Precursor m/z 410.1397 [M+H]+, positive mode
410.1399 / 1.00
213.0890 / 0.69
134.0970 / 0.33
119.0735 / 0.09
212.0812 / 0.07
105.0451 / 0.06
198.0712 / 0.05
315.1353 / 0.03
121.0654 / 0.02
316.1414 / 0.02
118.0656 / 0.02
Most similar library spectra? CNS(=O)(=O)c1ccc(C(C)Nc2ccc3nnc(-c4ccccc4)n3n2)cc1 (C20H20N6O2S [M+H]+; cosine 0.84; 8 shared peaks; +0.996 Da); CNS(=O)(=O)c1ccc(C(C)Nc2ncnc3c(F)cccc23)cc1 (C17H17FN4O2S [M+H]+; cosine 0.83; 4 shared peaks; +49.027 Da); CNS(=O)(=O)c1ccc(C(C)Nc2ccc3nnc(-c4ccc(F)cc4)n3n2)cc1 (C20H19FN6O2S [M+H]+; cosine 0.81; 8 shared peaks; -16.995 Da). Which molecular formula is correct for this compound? C19H19N7O2S. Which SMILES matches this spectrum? CNS(=O)(=O)c1ccc(C(C)Nc2ccc3nnc(-c4ccccn4)n3n2)cc1. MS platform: Bruker timsTOF Pro 2. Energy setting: stepped 20/40/60 eV. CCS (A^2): 191.1.
